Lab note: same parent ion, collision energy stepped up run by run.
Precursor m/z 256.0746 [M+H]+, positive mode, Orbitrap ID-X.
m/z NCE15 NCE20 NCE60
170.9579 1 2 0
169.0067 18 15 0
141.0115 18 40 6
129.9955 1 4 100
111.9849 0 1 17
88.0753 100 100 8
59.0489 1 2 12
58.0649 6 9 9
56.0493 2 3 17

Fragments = 169.0067 C6H5N2O2S+, 141.0115 C5H5N2OS+, 111.9849 C4H2NOS+, 88.0753 C4H10NO+, 59.0489 C3H7O+, 56.0493 C3H6N+
Formula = C10H13N3O3S
Smiles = COCCN1CN(C(=O)c2cscn2)CC1=O
